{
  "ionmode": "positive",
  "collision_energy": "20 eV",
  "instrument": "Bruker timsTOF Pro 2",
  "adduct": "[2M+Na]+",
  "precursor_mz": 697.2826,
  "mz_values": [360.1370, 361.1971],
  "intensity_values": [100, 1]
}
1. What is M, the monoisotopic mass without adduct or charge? 337.1460
2. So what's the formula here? C16H23N3O3S
